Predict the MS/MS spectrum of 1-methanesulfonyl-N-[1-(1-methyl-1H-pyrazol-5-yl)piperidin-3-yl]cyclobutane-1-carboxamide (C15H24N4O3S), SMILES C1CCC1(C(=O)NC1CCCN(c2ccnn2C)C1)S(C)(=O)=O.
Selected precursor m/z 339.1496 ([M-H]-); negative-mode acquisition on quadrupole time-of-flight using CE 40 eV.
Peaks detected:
strong (>30%): 78.987 133.033
medium (5-30%): 63.963 105.001 118.008
CCS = 181.2
